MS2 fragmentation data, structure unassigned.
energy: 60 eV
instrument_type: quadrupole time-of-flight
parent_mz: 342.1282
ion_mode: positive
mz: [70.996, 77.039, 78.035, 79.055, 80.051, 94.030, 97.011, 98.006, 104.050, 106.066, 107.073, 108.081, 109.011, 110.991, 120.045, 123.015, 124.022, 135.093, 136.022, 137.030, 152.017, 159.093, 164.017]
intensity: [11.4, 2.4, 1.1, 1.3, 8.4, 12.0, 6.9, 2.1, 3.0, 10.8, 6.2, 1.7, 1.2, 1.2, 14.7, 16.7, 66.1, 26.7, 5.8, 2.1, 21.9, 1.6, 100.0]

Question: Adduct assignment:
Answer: [M+H]+
Question: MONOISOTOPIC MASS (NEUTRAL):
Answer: 341.1198
Question: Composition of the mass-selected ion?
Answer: C18H20N3O2S+
Question: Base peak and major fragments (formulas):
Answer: 164.017 C8H6NOS+, 135.093 C8H11N2+, 124.022 C6H6NS+
Question: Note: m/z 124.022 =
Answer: C6H6NS+
Question: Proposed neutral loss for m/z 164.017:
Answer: C10H14N2O
Question: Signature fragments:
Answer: 77.039 = phenyl
Question: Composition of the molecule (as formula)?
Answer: C18H19N3O2S
Question: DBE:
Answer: 11
Question: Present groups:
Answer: amide; aniline nitrogen; benzene ring; furan; thiazole
Question: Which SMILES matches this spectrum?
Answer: CCC(=O)Nc1ccc(C)c(NCc2cnc(-c3ccco3)s2)c1
